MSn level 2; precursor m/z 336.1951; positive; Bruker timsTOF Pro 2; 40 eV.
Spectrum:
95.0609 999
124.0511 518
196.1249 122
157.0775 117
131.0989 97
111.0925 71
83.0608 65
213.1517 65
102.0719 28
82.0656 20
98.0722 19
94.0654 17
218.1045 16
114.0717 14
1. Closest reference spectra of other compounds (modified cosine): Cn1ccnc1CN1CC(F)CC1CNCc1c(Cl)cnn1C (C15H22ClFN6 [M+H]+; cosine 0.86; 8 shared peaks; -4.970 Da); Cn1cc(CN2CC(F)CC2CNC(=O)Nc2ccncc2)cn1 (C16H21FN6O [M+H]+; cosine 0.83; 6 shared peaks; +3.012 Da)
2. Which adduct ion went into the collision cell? [M+H]+
3. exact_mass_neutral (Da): 335.1870
4. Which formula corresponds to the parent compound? C15H22FN7O
5. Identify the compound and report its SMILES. Cn1ccnc1CN1CC(F)CC1CNC(=O)Nc1ccnn1C
